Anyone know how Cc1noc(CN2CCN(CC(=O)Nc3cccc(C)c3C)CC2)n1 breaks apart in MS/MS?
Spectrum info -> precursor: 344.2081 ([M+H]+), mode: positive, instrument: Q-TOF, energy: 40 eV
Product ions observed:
mz: [70.0656, 82.0655, 83.0604, 96.0687, 97.0765, 98.0844, 101.1077, 111.0922, 134.0973, 154.0983, 160.0764, 178.0440, 186.0920, 195.1247, 233.0862, 260.1766]
h: [3, 7, 8, 2, 17, 75, 7, 100, 7, 3, 29, 5, 7, 12, 2, 7]
annotation: ["C4H8N+", "C5H8N+", "C4H7N2+", "C5H8N2+", "C5H9N2+", "C5H10N2+", "C5H13N2+", "C6H11N2+", "C9H12N+", "C7H12N3O+", "C10H10NO+", null, "C12H12NO+", "C9H15N4O+", null, "C15H22N3O+"]
